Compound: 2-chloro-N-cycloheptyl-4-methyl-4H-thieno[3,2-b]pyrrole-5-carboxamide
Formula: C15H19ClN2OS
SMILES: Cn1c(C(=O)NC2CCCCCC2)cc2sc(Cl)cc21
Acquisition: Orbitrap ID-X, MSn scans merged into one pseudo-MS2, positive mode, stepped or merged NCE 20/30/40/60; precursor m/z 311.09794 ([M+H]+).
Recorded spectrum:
strong (>30%): 311.09777 197.97738 171.99816 137.02926 128.95585
medium (5-30%): 169.98248 136.02150 55.05414
